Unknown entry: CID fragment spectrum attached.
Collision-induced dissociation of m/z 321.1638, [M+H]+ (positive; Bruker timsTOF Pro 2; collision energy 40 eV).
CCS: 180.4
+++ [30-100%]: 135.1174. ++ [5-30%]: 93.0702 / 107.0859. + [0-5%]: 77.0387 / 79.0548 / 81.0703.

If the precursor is [M+H]+, then M = 321.1638 - 1.0073 = 320.1565 Da.
36 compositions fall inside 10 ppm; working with C17H24N2O2S (+2.1 ppm; RDBE 7).
Annotated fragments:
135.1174 C10H15+, loss of C7H10N2O2S
107.0859 C8H11+, loss of C9H14N2O2S
93.0702 C7H9+, loss of C10H16N2O2S
79.0548 C6H7+, loss of C11H18N2O2S
Rough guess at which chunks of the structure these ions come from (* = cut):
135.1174 *C12CC3CC(CC(C3)C1)C2
Pretty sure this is Cc1cc(CSCC(=O)NC23CC4CC(CC(C4)C2)C3)no1 - formula checks out as C17H24N2O2S.
